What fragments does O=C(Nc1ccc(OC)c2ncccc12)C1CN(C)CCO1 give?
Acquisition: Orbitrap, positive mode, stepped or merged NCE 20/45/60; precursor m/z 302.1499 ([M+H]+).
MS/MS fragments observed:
   mass/charge        rel_int          label
        70.065            200         C4H8N+
       100.076            482       C5H10NO+
       186.043            170     C10H6N2O2+
       201.066            147     C11H9N2O2+
       203.082            117    C11H11N2O2+
       302.150            999    C16H20N3O3+
